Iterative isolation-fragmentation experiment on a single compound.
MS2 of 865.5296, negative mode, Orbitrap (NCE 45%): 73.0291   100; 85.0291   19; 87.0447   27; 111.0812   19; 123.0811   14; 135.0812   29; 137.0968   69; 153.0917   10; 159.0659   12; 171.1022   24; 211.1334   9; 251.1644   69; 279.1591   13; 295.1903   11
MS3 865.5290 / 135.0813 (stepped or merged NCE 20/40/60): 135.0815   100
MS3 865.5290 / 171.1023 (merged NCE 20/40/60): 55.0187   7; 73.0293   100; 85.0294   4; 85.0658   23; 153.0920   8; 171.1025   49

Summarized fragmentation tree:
C47H77O14-, minus C38H66O13 gives C9H11O-
C47H77O14-, minus C38H62O11 gives C9H15O3-
ADDUCT	[M-H]-
FORMULA	C47H78O14
SMILES	OCC1(O)OC(C2CC(C)C3(O2)OC(C2(C)CCC4(CC(O)C(C)C(C(C)C=C(C)C(=O)C(C)CC(C)C(=O)O)O4)O2)CC(OC2CCC(OC)C(C)O2)C3C)C(C)CC1C
NAME	Dianemycin
REPORTED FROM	Streptomyces bingchenggensis, Streptomyces nanchangensis, Streptomyces milbemycinicus
